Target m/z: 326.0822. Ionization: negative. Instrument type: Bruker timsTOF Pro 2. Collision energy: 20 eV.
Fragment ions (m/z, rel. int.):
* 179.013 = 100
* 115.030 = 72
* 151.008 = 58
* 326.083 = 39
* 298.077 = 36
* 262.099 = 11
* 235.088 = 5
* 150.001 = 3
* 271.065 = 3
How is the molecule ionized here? [M-H]-. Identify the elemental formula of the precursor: C16H13ClN5O-. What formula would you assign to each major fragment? 179.013 C7H4ClN4-. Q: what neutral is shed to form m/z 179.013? C9H9NO. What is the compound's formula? C16H14ClN5O. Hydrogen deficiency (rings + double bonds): 12. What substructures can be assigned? amide; benzene ring; aryl chloride. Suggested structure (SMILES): Cc1cc(C)cc(NC(=O)c2ccc(-n3cnnn3)cc2Cl)c1.
